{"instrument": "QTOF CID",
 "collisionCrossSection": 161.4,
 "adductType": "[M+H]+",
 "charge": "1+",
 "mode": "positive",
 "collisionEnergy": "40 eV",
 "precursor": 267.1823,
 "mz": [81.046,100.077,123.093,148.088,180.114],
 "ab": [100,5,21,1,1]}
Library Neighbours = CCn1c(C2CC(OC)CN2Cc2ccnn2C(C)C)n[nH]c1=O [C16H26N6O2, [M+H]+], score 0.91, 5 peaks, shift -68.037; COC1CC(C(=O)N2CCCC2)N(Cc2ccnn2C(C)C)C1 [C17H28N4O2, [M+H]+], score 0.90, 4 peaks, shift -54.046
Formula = C13H22N4O2
Fragments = 123.093 C7H11N2+, 100.077 C5H10NO+, 81.046 C4H5N2+
Smiles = COC1CC(C(N)=O)N(Cc2ccnn2C(C)C)C1
Name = (2S,4S)-4-methoxy-1-{[1-(propan-2-yl)-1H-pyrazol-5-yl]methyl}pyrrolidine-2-carboxamide
